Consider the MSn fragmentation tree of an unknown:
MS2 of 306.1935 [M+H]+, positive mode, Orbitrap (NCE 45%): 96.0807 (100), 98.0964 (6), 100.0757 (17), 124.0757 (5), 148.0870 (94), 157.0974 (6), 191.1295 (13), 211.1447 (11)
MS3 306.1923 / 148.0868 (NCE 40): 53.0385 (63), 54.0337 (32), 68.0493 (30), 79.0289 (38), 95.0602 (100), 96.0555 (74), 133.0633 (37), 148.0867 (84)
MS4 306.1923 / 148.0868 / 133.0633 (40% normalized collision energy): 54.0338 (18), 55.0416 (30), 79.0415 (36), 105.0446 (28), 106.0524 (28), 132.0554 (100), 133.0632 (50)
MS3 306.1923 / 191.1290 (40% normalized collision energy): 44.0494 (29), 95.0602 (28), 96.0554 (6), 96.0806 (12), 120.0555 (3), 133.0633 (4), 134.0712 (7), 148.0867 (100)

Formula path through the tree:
C15H24N5O2+, minus C7H14N2O2 gives C8H10N3+, minus CH3 gives C7H7N3+
C15H24N5O2+, minus C5H9NO2 gives C10H15N4+
formula	C15H23N5O2
smiles	C(C(=O)N1CCOCC1)N1CCC(Nc2ccncn2)CC1
